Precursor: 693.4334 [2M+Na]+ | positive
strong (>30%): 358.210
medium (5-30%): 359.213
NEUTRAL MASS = 335.2209
FORMULA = C18H29N3O3
INSTRUMENT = Bruker timsTOF Pro 2
COLLISION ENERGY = 40 eV
CCS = 259.8
